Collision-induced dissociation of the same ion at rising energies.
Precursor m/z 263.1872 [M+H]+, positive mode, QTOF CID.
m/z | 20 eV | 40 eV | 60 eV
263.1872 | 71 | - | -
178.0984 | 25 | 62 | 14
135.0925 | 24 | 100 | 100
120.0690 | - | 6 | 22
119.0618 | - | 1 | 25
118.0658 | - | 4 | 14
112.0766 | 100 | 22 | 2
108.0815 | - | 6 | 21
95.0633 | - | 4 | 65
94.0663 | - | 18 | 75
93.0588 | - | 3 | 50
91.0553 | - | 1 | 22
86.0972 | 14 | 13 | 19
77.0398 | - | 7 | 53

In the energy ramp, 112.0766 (C6H10NO+) starts as the base peak and 135.0925 (C8H11N2+) ends as it.
Fragments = 178.0984 C9H12N3O+, 135.0925 C8H11N2+, 120.0690 C7H8N2+, 119.0618 C7H7N2+, 118.0658 C8H8N+, 112.0766 C6H10NO+, 108.0815 C7H10N+, 94.0663 C6H8N+
Formula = C14H22N4O
Smiles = Cc1n[nH]c2c1CC(NC(=O)N1CCCCC1)CC2
